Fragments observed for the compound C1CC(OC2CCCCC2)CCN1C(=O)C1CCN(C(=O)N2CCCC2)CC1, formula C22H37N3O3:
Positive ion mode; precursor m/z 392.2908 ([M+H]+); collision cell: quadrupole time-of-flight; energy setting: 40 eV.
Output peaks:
strong (>30%): 196.134 [C11H18NO2+] 239.140 [C12H19N2O3+] 321.218 [C18H29N2O3+]
medium (5-30%): 84.082 [C5H10N+] 98.060 [C5H8NO+] 110.061 [C6H8NO+] 128.071 [C6H10NO2+] 138.056 [C7H8NO2+] 167.082 [C8H11N2O2+] 178.123 [C11H16NO+] 221.129 [C12H17N2O2+] 278.214 [C17H28NO2+]
